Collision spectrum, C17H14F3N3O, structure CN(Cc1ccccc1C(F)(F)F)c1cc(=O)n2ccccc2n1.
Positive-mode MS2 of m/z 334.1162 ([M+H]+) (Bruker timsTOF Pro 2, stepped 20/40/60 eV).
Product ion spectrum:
ABUNDANT:
334.117 [C17H15F3N3O+]
LESS ABUNDANT:
78.034, 79.041, 109.045 [C7H6F+], 145.040 [C8H5N2O+], 146.048 [C8H6N2O+], 150.072, 159.043 [C8H6F3+], 174.067 [C9H8N3O+], 246.103 [C16H12N3+]
LOW ABUNDANCE:
82.029, 118.053 [C7H6N2+], 133.046, 161.041, 294.104 [C17H13FN3O+], 314.109 [C17H14F2N3O+]
